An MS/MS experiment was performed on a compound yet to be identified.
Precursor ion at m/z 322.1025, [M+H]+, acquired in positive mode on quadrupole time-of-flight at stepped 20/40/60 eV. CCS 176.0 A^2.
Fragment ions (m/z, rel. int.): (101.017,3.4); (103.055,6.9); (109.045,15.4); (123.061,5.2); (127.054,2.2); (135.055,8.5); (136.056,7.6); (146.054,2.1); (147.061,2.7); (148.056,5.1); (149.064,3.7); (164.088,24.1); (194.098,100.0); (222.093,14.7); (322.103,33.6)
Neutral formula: C15H16FN3O2S. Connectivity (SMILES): O=C(CN1CCOC(c2cccc(F)c2)C1)Nc1nccs1.
